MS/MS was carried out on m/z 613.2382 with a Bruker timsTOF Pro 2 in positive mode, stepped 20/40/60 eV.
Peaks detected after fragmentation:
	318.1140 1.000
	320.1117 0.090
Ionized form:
[2M+Na]+
Neutral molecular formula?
C15H21NO3S
Exercise: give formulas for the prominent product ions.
318.1140 C15H21NNaO3S+
